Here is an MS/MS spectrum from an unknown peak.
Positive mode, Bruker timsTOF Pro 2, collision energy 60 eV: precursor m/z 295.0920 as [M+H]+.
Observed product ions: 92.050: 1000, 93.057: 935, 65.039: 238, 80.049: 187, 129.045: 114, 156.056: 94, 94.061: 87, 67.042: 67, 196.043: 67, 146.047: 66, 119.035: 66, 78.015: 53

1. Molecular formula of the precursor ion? C12H10F3N6+
2. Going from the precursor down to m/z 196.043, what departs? C5H6FN
3. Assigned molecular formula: C12H9F3N6
4. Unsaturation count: 10
5. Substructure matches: aniline nitrogen; pyridine; imidazole; pyrimidine; trifluoromethyl
6. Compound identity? N-[(pyridin-3-yl)methyl]-2-(trifluoromethyl)-9H-purin-6-amine
7. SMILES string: FC(F)(F)c1nc(NCc2cccnc2)c2nc[nH]c2n1
